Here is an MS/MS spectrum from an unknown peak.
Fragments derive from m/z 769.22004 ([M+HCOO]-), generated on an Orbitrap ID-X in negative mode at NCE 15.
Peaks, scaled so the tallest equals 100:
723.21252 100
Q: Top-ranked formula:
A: C33H40O18
Q: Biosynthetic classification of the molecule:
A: Shikimates and Phenylpropanoids; Flavonoids; Flavones
Q: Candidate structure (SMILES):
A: CC1OC(OCC2OC(Oc3cc(O)c4c(=O)cc(-c5ccc(O)cc5)oc4c3)C(OC3OC(C)C(O)C(O)C3O)C(O)C2O)C(O)C(O)C1O
Q: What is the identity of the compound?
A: Ligustroflavone
Q: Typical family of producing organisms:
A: Oleaceae
